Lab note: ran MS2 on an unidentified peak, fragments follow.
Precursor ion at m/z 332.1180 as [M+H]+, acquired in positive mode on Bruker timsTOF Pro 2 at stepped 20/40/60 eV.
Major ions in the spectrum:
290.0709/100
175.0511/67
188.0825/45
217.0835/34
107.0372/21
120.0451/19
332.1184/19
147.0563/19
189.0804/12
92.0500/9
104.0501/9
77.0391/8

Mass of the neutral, [M+H]+ basis: 332.1180 - 1.0073 = 331.1107 Da
10 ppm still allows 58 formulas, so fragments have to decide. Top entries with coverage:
C15H17N5O2S +1.3 ppm, 100%
C10H18ClN9S +3.9 ppm, 100%
C12H15F2N5O4 +4.6 ppm, 100%
Explained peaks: C15H17N5O2S ties C10H18ClN9S. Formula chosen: C15H17N5O2S (+1.3 ppm, RDBE 10).
The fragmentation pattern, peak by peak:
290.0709 C12H12N5O2S+, loss of propene (C3H6)
217.0835 C11H11N3O2+, loss of C4H7N2S
188.0825 C10H10N3O+, loss of C5H8N2OS
175.0511 C9H7N2O2+, loss of C6H11N3S
147.0563 C8H7N2O+, loss of C7H11N3OS
The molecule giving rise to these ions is CCCc1noc2nc(CC)cc(C(=O)N(C)c3nncs3)c12 (C15H17N5O2S).
